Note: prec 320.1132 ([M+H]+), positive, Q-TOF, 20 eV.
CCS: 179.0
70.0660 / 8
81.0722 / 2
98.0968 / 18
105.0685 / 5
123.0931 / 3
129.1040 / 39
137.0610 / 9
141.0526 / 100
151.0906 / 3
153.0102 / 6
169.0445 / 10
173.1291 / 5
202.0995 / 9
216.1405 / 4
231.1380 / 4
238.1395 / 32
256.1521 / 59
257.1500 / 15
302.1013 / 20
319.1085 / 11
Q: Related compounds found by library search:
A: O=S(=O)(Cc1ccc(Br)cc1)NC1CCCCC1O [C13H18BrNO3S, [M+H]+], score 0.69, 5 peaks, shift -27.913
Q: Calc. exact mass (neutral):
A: 319.1054
Q: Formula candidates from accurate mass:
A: C8H19ClFN5O5 (+0.2 ppm), C14H19F2NO3S (+1.7 ppm), C15H12F3N5 (+4.5 ppm), C17H18FNO2S (+5.3 ppm); 55 CHNOPSFCl formulas within 10 ppm
Q: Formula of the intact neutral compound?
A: C14H19F2NO3S
Q: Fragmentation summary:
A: 302.1013 C14H18F2NO2S+, 141.0526 C8H7F2+, 105.0685 C8H9+, 98.0968 C6H12N+, 70.0660 C4H8N+
Q: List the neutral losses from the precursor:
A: H2O (water) to 302.1013
Q: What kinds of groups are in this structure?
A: alcohol; sulfonamide; benzene ring
Q: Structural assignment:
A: O=S(=O)(Cc1ccc(C(F)F)cc1)NC1CCCCC1O
Q: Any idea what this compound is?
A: 1-[4-(difluoromethyl)phenyl]-N-[(1R,2R)-2-hydroxycyclohexyl]methanesulfonamide
